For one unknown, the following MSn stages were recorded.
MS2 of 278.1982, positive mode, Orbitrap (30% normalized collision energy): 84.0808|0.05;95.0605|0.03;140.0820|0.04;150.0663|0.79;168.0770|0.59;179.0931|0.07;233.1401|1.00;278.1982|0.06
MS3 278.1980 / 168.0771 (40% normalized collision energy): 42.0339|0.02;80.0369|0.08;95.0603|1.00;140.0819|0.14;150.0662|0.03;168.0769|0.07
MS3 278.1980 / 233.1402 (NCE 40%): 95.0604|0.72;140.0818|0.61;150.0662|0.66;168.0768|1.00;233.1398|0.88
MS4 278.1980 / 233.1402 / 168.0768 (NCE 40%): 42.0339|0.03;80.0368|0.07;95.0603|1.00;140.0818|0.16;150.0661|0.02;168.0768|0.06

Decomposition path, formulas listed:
C14H24N5O+, minus C2H7N gives C12H17N4O+
adduct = [M+H]+
formula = C14H23N5O
smiles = CN(C)c1cnc(C(=O)N2CCCC(N(C)C)C2)cn1
